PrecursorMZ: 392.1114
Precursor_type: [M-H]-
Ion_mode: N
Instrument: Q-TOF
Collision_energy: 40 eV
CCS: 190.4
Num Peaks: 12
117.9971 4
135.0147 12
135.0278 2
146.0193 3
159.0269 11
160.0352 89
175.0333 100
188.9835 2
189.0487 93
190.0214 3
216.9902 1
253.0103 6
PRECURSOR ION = C18H22N3O3S2-
FORMULA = C18H23N3O3S2
RDBE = 9
SMILES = CC1CCC(NC(=O)CS(=O)(=O)Cc2nnc(-c3ccccc3)s2)CC1
NAME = N-(4-methylcyclohexyl)-2-[(5-phenyl-1,3,4-thiadiazol-2-yl)methanesulfonyl]acetamide
